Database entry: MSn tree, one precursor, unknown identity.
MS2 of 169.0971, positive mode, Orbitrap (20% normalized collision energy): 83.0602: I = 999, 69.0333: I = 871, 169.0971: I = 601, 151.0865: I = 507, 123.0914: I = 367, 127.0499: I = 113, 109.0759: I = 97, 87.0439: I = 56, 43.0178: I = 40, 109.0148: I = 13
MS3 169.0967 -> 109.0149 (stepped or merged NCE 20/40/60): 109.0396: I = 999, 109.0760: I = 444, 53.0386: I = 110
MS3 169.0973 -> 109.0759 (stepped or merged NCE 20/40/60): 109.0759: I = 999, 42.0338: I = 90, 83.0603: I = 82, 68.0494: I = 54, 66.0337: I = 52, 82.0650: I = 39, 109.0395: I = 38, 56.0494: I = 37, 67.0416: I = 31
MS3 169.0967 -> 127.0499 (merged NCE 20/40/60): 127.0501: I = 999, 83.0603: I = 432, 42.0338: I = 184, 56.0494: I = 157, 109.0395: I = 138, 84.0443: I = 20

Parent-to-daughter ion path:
C8H13N2O2+ -(C2H4O2)-> C6H9N2+
C8H13N2O2+ -(C3H6)-> C5H7N2O2+
Question: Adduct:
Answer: [M+H]+
Question: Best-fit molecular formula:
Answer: C8H12N2O2
Question: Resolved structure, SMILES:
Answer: Cc1ccn(CC(C)C(=O)O)n1
Question: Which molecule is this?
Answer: 2-Methyl-3-(3-methyl-pyrazol-1-yl)-propionic acid
